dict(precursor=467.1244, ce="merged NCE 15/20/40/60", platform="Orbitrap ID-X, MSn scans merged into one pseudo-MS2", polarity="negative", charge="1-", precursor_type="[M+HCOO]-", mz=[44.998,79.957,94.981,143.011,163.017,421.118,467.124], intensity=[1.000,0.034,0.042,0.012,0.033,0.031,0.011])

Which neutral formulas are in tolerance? C23H22ClF3O2 (+0.4 ppm), C21H18F4N2O3 (+2.0 ppm), C23H19FN2O5 (-3.8 ppm); 112 CHNOPSFCl formulas within 5 ppm. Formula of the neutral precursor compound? C21H18F4N2O3. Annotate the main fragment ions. 421.118 C21H17F4N2O3-. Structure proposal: O=C1NCC2(CCN(C(=O)C(F)(F)c3cc(F)cc(F)c3)CC2)Oc2ccccc21.
